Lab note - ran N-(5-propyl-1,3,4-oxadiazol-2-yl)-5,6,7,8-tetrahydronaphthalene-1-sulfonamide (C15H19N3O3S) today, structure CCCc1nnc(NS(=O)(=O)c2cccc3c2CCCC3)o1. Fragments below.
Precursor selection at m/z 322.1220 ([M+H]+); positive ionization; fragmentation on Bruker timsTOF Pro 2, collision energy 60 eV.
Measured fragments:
65.039 [0.024]  91.054 [1.000][C7H7+]  103.055 [0.040][C8H7+]  115.055 [0.160][C9H7+]  116.062 [0.260][C9H8+]
127.054 [0.023]  128.062 [0.059]  129.070 [0.100][C10H9+]  131.086 [0.069][C10H11+]
Collision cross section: 175.0
